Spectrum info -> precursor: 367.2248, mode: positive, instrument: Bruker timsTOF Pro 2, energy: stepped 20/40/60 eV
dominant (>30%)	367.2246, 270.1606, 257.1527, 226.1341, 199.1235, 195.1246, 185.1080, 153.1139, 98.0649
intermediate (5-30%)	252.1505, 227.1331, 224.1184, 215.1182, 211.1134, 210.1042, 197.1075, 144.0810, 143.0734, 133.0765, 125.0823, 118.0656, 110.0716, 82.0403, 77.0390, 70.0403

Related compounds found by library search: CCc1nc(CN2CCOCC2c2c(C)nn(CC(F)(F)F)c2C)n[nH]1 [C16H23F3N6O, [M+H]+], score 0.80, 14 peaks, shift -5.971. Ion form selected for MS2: [M+H]+. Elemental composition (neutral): C20H26N6O. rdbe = 11. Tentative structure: CCn1ncnc1CN1CCOCC1c1c(C)nn(-c2ccccc2)c1C.
